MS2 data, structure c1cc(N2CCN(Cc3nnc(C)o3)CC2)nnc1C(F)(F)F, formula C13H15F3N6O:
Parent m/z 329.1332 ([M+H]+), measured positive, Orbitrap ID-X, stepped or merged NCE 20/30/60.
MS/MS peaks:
strong (>30%): 190.058 216.074 245.101
medium (5-30%): 82.065 329.133
weak (<5%): 56.049 80.049
